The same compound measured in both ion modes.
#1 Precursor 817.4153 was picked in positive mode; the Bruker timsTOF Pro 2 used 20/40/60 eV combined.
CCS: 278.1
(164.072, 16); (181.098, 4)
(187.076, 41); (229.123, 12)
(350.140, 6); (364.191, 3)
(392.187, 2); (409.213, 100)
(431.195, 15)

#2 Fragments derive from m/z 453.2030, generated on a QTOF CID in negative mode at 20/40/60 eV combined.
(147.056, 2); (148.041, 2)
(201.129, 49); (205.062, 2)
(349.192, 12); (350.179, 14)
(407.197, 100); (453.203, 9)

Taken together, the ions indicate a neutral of 408.2040 from 817.4153 as [2M+H]+; 408.2048 from 453.2030 as [M+HCOO]-.
{"formula": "C24H28N2O4", "fragments": "from the [M+HCOO]- precursor, 407.197 C24H27N2O4-, 350.179 C22H24NO3-, 349.192 C22H25N2O2-, 201.129 C14H17O-", "smiles": "CC(C)c1ccc2c(c1)C1(CCO2)CC1C(=O)NCc1cccc(OCC(N)=O)c1"}
